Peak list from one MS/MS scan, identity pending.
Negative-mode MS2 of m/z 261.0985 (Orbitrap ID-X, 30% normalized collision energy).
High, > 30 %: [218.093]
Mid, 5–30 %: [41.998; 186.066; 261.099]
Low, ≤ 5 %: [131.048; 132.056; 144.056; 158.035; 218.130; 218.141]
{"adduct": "[M-H]-", "neutral_mass": "262.1066", "precursor_ion": "C12H13N4O3-", "fragments": "218.093 C11H12N3O2-, 186.066 C10H8N3O-, 132.056 C7H6N3-, 131.048 C7H5N3-, 41.998 CNO-", "neutral_losses": "CHNO (isocyanic acid) to 218.093", "diagnostic_ions": "41.998 = cyanate", "formula": "C12H14N4O3", "rdbe": "8", "groups": "amide; methoxy; benzene ring; pyrazole", "smiles": "COCCC(=O)Nc1ccc2[nH]nc(C(N)=O)c2c1"}
